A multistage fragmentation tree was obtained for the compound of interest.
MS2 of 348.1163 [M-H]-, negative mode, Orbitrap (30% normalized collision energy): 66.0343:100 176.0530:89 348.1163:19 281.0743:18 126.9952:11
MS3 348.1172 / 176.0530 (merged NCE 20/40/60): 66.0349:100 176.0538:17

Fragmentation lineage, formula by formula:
C20H18N3OS-, minus C10H8N2O gives C10H10NS-
Neutral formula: C20H19N3OS
Output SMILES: c1cc(C(CC(=O)Nc2ccc3c(ccn3C)c2)n2cccc2)cs1
